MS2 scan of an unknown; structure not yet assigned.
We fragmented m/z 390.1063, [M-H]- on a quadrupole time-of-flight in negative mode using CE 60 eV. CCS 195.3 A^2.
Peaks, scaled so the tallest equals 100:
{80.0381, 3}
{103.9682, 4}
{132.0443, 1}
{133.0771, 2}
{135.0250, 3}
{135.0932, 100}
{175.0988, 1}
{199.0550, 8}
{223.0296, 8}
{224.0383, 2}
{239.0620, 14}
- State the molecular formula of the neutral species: C17H18FN5O3S
- Inferred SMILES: CC1CCCc2nc(S(=O)(=O)Nc3noc(Cc4ccc(F)cc4)n3)cn21
